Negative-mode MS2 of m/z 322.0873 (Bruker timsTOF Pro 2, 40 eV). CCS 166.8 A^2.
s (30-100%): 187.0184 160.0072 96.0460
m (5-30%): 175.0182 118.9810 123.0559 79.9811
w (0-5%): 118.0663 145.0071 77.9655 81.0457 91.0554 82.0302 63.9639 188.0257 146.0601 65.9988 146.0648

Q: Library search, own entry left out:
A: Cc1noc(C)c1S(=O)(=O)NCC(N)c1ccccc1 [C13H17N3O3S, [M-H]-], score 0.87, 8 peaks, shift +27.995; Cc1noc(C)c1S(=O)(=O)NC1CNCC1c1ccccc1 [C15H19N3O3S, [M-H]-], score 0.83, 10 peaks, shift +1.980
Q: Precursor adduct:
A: [M-H]-
Q: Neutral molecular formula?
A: C14H17N3O4S
Q: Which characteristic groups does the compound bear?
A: amide; sulfonamide; benzene ring
Q: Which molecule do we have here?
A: 2-(3,5-dimethyl-1,2-oxazole-4-sulfonamido)-3-phenylpropanamide
Q: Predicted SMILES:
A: Cc1noc(C)c1S(=O)(=O)NC(Cc1ccccc1)C(N)=O
